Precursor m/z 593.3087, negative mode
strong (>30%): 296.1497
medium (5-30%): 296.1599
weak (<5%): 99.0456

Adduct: [2M-H]-
Formula: C15H23NO5
Fragments: 296.1497 C15H22NO5-
Rdbe: 5
Groups: carboxylic acid; alcohol; carbamate; piperidine
Smiles: O=C(OC1CCC1)N1CCCC(O)(C2(C(=O)O)CCC2)C1
Instrument: Bruker timsTOF Pro 2
Collision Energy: 20 eV
Ccs: 238.8
